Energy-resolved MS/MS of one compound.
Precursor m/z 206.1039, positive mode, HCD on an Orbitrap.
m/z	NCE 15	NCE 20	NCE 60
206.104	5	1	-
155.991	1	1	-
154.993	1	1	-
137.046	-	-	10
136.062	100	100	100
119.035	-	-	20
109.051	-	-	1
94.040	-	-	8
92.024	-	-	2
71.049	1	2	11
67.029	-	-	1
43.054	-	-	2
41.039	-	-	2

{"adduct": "[M+H]+", "formula": "C9H11N5O", "smiles": "Nc1ncnc2c1ncn2C1CCCO1"}
